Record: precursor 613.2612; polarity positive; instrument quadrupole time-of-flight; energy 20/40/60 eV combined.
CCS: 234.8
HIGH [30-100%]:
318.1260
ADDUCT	[2M+Na]+
NEUTRAL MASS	295.1354
FORMULA	C14H21N3O2S
